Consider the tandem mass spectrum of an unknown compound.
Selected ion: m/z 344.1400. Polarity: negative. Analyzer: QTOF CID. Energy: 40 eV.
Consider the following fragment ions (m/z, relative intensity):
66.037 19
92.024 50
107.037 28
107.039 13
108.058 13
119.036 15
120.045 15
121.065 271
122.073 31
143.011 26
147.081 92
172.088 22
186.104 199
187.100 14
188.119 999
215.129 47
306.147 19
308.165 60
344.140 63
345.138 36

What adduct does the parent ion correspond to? [M-H]-. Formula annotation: C16H20ClN7. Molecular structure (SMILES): Nc1ncnc(N2CC(c3nc(C4CC4)n[nH]3)C(C3CC3)C2)c1Cl. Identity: 5-chloro-6-[(3R,4R)-3-cyclopropyl-4-(3-cyclopropyl-1H-1,2,4-triazol-5-yl)pyrrolidin-1-yl]pyrimidin-4-amine.
